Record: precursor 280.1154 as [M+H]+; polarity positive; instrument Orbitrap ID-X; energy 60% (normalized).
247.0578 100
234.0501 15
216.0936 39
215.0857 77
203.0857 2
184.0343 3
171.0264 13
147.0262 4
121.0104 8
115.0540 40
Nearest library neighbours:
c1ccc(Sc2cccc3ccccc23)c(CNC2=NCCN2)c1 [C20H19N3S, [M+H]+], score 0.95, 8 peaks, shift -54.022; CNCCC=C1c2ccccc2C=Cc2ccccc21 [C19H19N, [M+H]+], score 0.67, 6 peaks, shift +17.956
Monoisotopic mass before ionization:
279.1082
Elemental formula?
C18H17NS
What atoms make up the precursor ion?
C18H18NS+
What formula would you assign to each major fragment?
247.0578 C17H11S+; 234.0501 C16H10S+; 121.0104 C7H5S+
Canonical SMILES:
CNCc1ccccc1Sc1cccc2ccccc12
Which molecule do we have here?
IFN alpha-IFNAR-IN-1
